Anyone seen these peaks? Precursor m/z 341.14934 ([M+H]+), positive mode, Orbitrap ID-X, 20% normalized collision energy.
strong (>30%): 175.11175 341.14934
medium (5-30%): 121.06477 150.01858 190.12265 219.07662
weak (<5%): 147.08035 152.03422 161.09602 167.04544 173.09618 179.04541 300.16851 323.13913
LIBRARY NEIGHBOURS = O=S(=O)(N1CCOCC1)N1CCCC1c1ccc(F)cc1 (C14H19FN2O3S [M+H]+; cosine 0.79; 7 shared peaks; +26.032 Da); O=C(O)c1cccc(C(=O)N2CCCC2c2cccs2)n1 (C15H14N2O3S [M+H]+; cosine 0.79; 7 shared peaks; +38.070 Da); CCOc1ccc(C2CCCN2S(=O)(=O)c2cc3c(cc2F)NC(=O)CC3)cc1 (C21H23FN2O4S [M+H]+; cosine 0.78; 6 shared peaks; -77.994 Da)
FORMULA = C19H20N2O4
FRAGMENTS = 219.07662 C11H11N2O3+, 190.12265 C12H16NO+, 175.11175 C12H15O+, 173.09618 C12H13O+, 152.03422 C7H6NO3+, 150.01858 C7H4NO3+, 121.06477 C8H9O+
RDBE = 11
SMILES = COc1cccc(CC2CCCN2C(=O)c2cncc(C(=O)O)c2)c1
